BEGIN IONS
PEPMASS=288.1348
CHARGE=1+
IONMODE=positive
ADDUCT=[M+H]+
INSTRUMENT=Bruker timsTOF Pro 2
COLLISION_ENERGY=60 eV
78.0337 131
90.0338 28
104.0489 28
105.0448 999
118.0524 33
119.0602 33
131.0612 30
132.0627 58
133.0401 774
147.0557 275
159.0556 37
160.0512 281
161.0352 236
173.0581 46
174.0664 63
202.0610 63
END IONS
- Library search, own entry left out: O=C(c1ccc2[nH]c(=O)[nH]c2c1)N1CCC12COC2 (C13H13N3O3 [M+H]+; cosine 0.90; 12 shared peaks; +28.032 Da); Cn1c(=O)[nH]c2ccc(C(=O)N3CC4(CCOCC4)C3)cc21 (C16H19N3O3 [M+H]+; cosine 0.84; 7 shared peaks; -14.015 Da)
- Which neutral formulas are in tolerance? C15H17N3O3 (+1.9 ppm), C13H14FN7 (-6.8 ppm), C12H21N3O3S (-9.9 ppm); 28 CHNOPSFCl formulas within 10 ppm
- What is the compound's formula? C15H17N3O3
- Annotate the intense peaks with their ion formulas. 160.0512 C8H6N3O+; 133.0401 C7H5N2O+; 105.0448 C6H5N2+
- SMILES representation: CCOc1nc2cc(C(=O)N3CCC34COC4)ccc2[nH]1
- What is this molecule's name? 2-ethoxy-5-{6-oxa-1-azaspiro[3.3]heptane-1-carbonyl}-1H-1,3-benzodiazole
